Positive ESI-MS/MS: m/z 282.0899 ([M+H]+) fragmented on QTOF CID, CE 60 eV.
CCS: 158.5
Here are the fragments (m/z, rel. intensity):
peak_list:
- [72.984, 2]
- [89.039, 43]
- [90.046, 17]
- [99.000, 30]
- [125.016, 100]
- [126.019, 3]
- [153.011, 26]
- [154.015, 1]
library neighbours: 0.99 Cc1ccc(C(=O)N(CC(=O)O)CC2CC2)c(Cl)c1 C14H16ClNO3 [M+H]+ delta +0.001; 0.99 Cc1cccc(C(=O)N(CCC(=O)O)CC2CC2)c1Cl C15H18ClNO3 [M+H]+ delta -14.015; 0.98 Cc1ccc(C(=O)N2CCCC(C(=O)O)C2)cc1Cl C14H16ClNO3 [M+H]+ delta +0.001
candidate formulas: C11H17ClFNO4 (-1.4 ppm), C7H15F4N3O2S (+1.8 ppm), C14H16ClNO3 (+2.7 ppm), C12H15N3O3S (-2.8 ppm), C8H16F4NO3P (+7.9 ppm); 35 CHNOPSFCl formulas within 10 ppm
formula: C14H16ClNO3
fragments: 153.011 C8H6ClO+, 125.016 C7H6Cl+, 89.039 C7H5+
smiles: Cc1ccc(C(=O)N(CCC(=O)O)C2CC2)c(Cl)c1
